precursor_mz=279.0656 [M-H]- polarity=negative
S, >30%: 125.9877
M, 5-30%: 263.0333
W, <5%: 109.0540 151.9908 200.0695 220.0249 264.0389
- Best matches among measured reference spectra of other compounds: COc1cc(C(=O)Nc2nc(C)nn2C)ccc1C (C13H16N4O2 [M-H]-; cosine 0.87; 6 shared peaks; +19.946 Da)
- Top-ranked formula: C12H13ClN4O2
- MS2 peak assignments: 264.0389 C11H9ClN4O2-, 263.0333 C11H8ClN4O2-
- What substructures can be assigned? amide; methoxy; benzene ring; aryl chloride
- Please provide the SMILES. n1c(C)nc(NC(=O)c2ccc(Cl)c(OC)c2)n1C
- Which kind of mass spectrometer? Bruker timsTOF Pro 2
- Which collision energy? 40 eV
- CCS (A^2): 167.9
